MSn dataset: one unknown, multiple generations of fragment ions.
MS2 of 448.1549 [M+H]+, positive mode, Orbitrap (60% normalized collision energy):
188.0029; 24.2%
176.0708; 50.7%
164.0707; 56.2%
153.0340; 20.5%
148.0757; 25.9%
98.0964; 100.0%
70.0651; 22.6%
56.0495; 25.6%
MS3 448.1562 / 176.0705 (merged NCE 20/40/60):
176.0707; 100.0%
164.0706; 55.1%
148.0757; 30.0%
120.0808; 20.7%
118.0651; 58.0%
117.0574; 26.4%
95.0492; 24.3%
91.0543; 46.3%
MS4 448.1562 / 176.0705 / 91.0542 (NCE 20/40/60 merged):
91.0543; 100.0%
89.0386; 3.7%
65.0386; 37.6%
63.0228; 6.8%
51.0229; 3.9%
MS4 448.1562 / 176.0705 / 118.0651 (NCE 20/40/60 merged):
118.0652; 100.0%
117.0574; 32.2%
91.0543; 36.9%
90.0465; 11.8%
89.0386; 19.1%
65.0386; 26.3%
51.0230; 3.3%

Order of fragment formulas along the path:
C23H28Cl2N3O2+, minus C13H18Cl2N2 gives C10H10NO2+, minus C3H3NO2 gives C7H7+
C23H28Cl2N3O2+, minus C13H18Cl2N2 gives C10H10NO2+, minus C2H2O2 gives C8H8N+
Formula	C23H27Cl2N3O2
Class	Piperazines
Smiles	O=C1CCc2ccc(OCCCCN3CCN(c4cccc(Cl)c4Cl)CC3)cc2N1
Name	Aripiprazole
